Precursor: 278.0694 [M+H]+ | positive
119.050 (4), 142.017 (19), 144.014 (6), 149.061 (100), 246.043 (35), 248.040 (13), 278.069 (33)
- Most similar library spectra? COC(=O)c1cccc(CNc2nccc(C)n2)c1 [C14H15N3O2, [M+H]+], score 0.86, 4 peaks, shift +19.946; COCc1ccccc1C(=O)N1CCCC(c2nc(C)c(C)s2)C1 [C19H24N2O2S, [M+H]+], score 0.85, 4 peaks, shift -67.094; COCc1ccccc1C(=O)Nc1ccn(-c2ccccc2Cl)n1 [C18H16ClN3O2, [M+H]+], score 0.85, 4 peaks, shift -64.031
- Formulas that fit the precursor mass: C13H12ClN3O2 (+1.2 ppm), C9H5F2N9 (-5.3 ppm), C19H7N3 (-6.8 ppm), C8H14F3NO4S (+9.2 ppm); 40 CHNOPSFCl formulas within 10 ppm
- Best-fit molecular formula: C13H12ClN3O2
- What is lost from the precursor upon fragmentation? CH4O (methanol) to 246.043
- Moieties: ester, methoxy, benzene ring, pyrimidine, aryl chloride
- Structure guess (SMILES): COC(=O)c1cccc(CNc2ncc(Cl)cn2)c1
- MS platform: Bruker timsTOF Pro 2
- Collision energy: 20 eV
- Collision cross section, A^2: 162.3
